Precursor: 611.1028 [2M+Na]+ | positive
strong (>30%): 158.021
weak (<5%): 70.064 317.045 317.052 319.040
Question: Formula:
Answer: C14H12ClFN2O2
Question: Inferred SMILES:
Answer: Cc1ccc(C(=O)N(C)c2ccc(F)c(Cl)c2)c(=O)[nH]1
Question: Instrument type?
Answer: Bruker timsTOF Pro 2
Question: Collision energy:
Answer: 60 eV
Question: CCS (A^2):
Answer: 242.9
